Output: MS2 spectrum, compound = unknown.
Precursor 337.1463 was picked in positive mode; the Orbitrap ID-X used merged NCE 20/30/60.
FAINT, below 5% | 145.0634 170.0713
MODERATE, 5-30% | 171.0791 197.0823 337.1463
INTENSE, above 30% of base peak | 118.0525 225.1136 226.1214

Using [M+H-H2O]+, the arithmetic 337.1463 + 17.0033 gives 354.1496 Da for M.
Filtering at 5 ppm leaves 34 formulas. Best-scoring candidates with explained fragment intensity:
C19H19FN4O2 +1.1 ppm, 100%
C16H20F2N4O3 -2.1 ppm, 100%
C22H18N4O +4.3 ppm, 100%
Both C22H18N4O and C19H19FN4O2 rationalize the MS/MS pattern to the same extent, and the correct formula is C19H19FN4O2 (+1.1 ppm, RDBE 12).
What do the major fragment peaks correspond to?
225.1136 C13H13N4+, loss of C6H5FO
197.0823 C11H9N4+, loss of C8H9FO
171.0791 C10H9N3+, loss of C9H9FNO
Interpreted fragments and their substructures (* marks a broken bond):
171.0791 *c1ccccc1-c1n[nH]c(CC)n1
Matched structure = N-[2-(3-ethyl-1H-1,2,4-triazol-5-yl)phenyl]-2-(2-fluorophenoxy)propanamide, C19H19FN4O2, CCc1nc(-c2ccccc2NC(=O)C(C)Oc2ccccc2F)n[nH]1
